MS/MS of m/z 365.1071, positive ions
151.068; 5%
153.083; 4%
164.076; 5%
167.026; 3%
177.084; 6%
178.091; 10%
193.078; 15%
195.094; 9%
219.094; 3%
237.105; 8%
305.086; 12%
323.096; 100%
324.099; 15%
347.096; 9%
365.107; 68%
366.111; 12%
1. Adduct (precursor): [M+H]+
2. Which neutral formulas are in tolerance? C19H13F5N2 (-0.2 ppm), C19H22ClO3P (+0.9 ppm), C18H18ClFN2O3 (+2.3 ppm), C21H17ClN2O2 (+5.4 ppm); 130 CHNOPSFCl formulas within 10 ppm
3. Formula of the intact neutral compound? C18H18ClFN2O3
4. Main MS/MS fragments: 347.096 C18H17ClFN2O2+, 323.096 C16H17ClFN2O2+, 305.086 C16H15ClFN2O+, 178.091 C10H11FN2+, 153.083 C8H10FN2+
5. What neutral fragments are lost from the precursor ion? H2O (water) to 347.096
6. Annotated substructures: lactam; alcohol; aniline nitrogen; benzene ring; aryl fluoride; aryl chloride
7. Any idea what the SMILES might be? C1CN(CC(O)COc2ccccc2Cl)c2ccc(F)cc2NC1=O
8. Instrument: Bruker timsTOF Pro 2
9. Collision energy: 20 eV
10. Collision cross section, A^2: 177.9
